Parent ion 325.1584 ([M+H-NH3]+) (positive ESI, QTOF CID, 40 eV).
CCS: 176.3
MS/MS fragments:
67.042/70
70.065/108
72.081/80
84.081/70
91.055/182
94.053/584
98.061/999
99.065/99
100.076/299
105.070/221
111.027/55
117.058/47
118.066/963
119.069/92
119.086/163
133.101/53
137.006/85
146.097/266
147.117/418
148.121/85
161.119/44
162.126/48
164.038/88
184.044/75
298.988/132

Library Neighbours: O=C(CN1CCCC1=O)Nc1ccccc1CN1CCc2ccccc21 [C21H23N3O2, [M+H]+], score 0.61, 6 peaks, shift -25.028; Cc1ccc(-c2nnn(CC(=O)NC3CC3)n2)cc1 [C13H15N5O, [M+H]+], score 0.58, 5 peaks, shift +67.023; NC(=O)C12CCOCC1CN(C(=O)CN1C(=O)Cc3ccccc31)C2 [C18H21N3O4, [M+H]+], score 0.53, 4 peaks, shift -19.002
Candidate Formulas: C16H27N3O3S (+1.1 ppm), C14H29F2N3S2 (+1.7 ppm), C16H25ClFN5 (-1.7 ppm), C15H30Cl2FN3 (-7.1 ppm), C14H26F3N3OS (+8.2 ppm); 38 CHNOPSFCl formulas within 10 ppm
Formula: C16H27N3O3S
Smiles: CC1CN(S(=O)(=O)NCC(N)c2ccc(C(C)C)cc2)CCO1
